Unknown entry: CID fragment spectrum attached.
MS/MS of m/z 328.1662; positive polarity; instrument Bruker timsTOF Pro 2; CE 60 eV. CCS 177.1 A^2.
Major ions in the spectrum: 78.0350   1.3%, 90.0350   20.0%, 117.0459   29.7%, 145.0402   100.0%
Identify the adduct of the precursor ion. [M+H]+. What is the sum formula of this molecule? C18H21N3O3. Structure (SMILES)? COC(=O)C12CCCCC1CN(C(=O)c1cnn3ccccc13)C2.
